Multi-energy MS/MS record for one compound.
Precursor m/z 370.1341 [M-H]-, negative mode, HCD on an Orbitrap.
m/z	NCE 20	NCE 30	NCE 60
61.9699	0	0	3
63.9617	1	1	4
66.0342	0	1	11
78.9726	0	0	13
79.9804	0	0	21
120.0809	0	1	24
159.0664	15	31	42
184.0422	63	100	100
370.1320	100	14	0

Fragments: 184.0422 C6H8N4OS-
Formula: C18H21N5O2S
Smiles: c1(NCCNS(=O)(=O)c2cc(C)ccc2C)ccc(-n2cccc2)nn1
Name: N-(2-((6-(1H-pyrrol-1-yl)pyridazin-3-yl)amino)ethyl)-2,5-dimethylbenzenesulfonamide
